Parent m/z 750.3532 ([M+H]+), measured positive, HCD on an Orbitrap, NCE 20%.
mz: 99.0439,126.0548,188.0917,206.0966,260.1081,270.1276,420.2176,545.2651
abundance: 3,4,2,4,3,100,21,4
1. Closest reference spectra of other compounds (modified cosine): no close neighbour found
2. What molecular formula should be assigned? C39H51N5O8S
3. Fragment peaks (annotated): 206.0966 C15H12N+; 126.0548 C6H8NO2+; 99.0439 C5H7O2+
4. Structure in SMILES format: O=C(CCCCC1SCC2NC(=O)NC21)NCCOCCOCCOCCOCCC(=O)NCCC(=O)N1Cc2ccccc2C#Cc2ccccc21
5. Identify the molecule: DBCO-PEG4-Biotin
